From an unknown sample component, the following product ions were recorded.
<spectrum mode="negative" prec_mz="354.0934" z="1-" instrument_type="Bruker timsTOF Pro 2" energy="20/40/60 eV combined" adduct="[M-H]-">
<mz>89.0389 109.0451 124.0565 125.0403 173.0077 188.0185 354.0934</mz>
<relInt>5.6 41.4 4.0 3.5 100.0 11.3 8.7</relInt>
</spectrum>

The [M-H]- assignment implies a neutral mass of 354.0934 + 1.0073 = 355.1007 Da.
Neutral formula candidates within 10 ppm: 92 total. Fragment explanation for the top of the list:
C13H12F3N7O2 +0.6 ppm, 100%
C15H18FN3O4S +1.3 ppm, 100%
C10H13F4N7O3 -2.6 ppm, 100%
C11H17N9OS2 +2.6 ppm, 100%
C18H17F4NS -3.1 ppm, 100%
Spectrum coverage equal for C15H18FN3O4S and C13H12F3N7O2. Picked C15H18FN3O4S, +1.3 ppm, RDBE 8.
Fragments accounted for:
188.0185 C7H7FNO2S-, loss of C8H10N2O2
173.0077 C7H6FO2S-, loss of C8H11N3O2
109.0451 C7H6F-, loss of C8H11N3O4S
89.0389 C7H5-, loss of C8H12FN3O4S
Possible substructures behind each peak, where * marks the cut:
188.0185 *NS(=O)(=O)c1cc(C)cc(F)c1
173.0077 *S(=O)(=O)c1cc(C)cc(F)c1
109.0451 *c1cc(C)cc(F)c1
89.0389 *c1cc(*)cc(C)c1
Identified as O=S(=O)(NC(C(=O)O)c1c(C)nn(C)c1C)c1cc(C)cc(F)c1 (molecular formula C15H18FN3O4S).
